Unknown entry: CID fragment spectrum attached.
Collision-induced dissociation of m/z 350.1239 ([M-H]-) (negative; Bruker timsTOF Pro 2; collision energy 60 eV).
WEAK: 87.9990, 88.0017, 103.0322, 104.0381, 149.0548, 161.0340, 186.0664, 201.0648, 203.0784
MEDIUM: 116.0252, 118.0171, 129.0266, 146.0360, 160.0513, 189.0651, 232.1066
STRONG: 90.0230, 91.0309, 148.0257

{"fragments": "189.0651 C8H8F3N2-; 160.0513 C8H6N3O-; 146.0360 C7H4N3O-; 129.0266 C5H3F2N2-; 116.0252 C6H2N3-", "formula": "C16H16F3N5O", "groups": "amide, nitrile, imidazole, trifluoromethyl", "smiles": "CN(CC1CCc2nc(C(F)(F)F)cn2C1)C(=O)c1c[nH]c(C#N)c1"}
